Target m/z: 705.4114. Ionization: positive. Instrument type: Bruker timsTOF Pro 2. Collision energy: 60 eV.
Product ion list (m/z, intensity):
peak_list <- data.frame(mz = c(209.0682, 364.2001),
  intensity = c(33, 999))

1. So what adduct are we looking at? [2M+Na]+
2. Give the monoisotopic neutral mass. 341.2103
3. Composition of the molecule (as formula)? C20H27N3O2
4. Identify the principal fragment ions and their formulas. 364.2001 C20H27N3NaO2+; 209.0682 C11H10N2NaO+
5. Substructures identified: urea; benzene ring; indole; piperidine
6. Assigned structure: O=C(NCCc1ccc2[nH]ccc2c1)N1CCCC2(CCOCC2)C1
